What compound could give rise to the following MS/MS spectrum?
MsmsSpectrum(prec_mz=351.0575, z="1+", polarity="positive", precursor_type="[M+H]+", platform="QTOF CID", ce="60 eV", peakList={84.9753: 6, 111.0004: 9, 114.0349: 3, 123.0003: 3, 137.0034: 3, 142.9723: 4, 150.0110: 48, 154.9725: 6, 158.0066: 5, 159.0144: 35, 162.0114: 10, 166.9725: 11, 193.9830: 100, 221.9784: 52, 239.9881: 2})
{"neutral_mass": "350.0492", "precursor_ion": "C16H16ClN2O3S+", "fragments": "221.9784 C10H5ClNOS+, 193.9830 C9H5ClNS+, 159.0144 C9H5NS+, 158.0066 C9H4NS+, 111.0004 C4H3N2S+", "formula": "C16H15ClN2O3S", "rdbe": "10", "groups": "carboxylic acid; amide; benzene ring; pyrrolidine; thiazole; aryl chloride", "smiles": "CC1(C(=O)O)CCN(C(=O)c2csc(-c3cccc(Cl)c3)n2)C1"}
